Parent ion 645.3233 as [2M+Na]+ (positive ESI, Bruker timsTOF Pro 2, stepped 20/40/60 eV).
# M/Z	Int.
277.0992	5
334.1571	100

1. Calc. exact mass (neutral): 311.1667
2. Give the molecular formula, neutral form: C15H25N3O2S
3. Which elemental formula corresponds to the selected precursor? C30H50N6NaO4S2+
